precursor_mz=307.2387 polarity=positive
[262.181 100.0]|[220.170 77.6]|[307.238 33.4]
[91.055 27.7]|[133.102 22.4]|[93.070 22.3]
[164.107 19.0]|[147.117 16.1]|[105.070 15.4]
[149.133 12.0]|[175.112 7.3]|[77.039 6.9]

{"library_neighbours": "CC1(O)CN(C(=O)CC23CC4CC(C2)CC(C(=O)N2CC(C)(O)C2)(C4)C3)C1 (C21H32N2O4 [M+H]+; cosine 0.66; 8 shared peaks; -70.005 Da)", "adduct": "[M+H]+", "formula": "C18H30N2O2", "smiles": "C12(CC(=O)NCC)CC3CC(C1)CC(CC(=O)NCC)(C3)C2", "instrument": "Bruker timsTOF Pro 2", "collision_energy": "20/40/60 eV combined", "ccs": "177.1"}
